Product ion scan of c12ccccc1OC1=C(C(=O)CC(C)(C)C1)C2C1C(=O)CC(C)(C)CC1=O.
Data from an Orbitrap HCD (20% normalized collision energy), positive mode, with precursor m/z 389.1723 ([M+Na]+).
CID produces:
• 163.0727/100 = C8H12NaO2+
• 181.0833/5
• 227.1067/7 = C15H15O2+
• 389.1715/32 = C23H26NaO4+
